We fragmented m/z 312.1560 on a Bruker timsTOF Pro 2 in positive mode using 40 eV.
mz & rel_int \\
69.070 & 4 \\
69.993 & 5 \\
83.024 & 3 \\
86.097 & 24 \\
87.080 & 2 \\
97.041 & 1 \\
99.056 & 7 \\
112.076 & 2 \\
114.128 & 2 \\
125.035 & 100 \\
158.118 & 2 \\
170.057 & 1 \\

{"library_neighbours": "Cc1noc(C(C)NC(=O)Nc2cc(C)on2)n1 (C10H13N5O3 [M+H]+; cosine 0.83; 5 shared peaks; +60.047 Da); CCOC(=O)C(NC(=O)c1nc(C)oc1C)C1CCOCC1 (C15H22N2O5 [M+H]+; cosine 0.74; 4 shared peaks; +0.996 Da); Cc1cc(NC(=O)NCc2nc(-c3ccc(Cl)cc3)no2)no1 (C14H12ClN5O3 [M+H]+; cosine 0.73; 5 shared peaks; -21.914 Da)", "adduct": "[M+H]+", "neutral_mass": "311.1481", "formula": "C14H21N3O5", "fragments": "125.035 C5H5N2O2+; 99.056 C4H7N2O+; 86.097 C5H12N+; 69.993 C2NO2+; 69.070 C5H9+", "rdbe": "6", "smiles": "CCOC(=O)C(C)(NC(=O)C(=O)Nc1cc(C)on1)C(C)C"}
